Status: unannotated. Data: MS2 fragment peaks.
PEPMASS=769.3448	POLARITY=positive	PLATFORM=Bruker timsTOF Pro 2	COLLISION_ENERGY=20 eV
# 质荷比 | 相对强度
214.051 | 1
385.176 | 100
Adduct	[2M+H]+
Neutral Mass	384.1685
Precursor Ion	C42H49N4O10+
Fragments	385.176 C21H25N2O5+
Formula	C21H24N2O5
Groups	ester, amide, methoxy, benzene ring, pyrrolidine, furan
Smiles	COC(=O)C1CCN(C(=O)c2cccc(NC(=O)c3ccco3)c2)C1C(C)C
Name	methyl (2S,3S)-1-[3-(furan-2-amido)benzoyl]-2-(propan-2-yl)pyrrolidine-3-carboxylate
